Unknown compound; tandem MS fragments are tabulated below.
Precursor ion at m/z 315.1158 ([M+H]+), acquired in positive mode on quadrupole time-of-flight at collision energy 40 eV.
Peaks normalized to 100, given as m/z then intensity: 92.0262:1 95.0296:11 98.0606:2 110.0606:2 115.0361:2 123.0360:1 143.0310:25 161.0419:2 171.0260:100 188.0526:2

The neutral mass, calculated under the [M+H]+ assumption, is 315.1158 - 1.0073 = 314.1085 Da.
Got 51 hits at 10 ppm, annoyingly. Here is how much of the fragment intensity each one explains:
C8H20FN6O2PS -1.5 ppm, 100%
C14H16F2N2O4 +2.3 ppm, 100%
C10H15FN8OS +3.7 ppm, 100%
C17H15FN2O3 +5.9 ppm, 97%
C15H17F3N2S +6.6 ppm, 97%
The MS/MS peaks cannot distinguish C14H16F2N2O4 from C10H15FN8OS. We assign C14H16F2N2O4 (+2.3 ppm error, RDBE 7).
Sub-formulas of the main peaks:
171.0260 C8H5F2O2+, loss of C6H12N2O2
143.0310 C7H5F2O+, loss of C7H12N2O3
95.0296 C6H4F+, loss of C8H13FN2O4
Product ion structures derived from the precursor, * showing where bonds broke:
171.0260 *C(=O)c1cccc(OC(F)F)c1
143.0310 *c1cccc(OC(F)F)c1
Solution: 1-[3-(difluoromethoxy)benzoyl]-4-hydroxypiperidine-4-carboxamide (C14H16F2N2O4), SMILES NC(=O)C1(O)CCN(C(=O)c2cccc(OC(F)F)c2)CC1.
